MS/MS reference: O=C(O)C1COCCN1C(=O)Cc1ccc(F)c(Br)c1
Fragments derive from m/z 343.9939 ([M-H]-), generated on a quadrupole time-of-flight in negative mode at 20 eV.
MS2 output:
- W (≤ 5 %): 78.920
- M (5–30 %): 212.936,230.946,343.994
- S (> 30 %): 130.051,186.956,300.004
Ion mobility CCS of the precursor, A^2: 169.9
